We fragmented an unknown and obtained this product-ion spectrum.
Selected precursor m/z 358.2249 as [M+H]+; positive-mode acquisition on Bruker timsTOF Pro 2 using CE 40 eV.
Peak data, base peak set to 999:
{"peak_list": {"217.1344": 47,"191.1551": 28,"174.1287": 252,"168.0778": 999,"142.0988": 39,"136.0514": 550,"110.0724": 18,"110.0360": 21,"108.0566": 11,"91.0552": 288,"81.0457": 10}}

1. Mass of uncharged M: 357.2165
2. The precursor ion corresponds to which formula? C19H28N5O2+
3. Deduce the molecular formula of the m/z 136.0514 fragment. C6H6N3O+
4. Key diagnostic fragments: 91.0552 = benzyl/tropylium
5. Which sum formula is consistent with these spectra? C19H27N5O2
6. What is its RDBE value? 9
7. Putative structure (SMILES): COCCn1ccc(NC(=O)NC2CCN(Cc3ccccc3)CC2)n1
